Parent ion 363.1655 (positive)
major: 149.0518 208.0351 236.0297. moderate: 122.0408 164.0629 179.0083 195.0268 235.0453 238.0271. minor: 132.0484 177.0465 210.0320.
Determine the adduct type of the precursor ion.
[M+H]+
What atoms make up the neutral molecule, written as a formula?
C18H23FN4OS
What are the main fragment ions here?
236.0297 C10H7FN3OS+, 235.0453 C10H8FN4S+, 208.0351 C9H7FN3S+
Ring/double-bond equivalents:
9
What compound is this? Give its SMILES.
CC(C)NC(=O)CSc1nnc(-c2ccccc2F)n1C1CCCC1
Which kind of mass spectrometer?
Bruker timsTOF Pro 2
Energy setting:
40 eV
CCS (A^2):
189.0
